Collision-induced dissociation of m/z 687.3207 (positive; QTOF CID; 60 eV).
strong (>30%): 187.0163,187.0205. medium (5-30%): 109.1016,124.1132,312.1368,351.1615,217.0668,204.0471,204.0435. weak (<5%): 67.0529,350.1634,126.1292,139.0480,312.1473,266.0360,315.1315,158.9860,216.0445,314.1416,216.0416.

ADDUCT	[2M+H]+
NEUTRAL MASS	343.1566
FORMULA	C15H25N3O4S
FRAGMENTS	126.1292 C8H16N+, 124.1132 C8H14N+, 109.1016 C8H13+, 67.0529 C5H7+
SMILES	COC1CCC(C)(CNS(=O)(=O)c2cnn3c2OCCC3)CC1
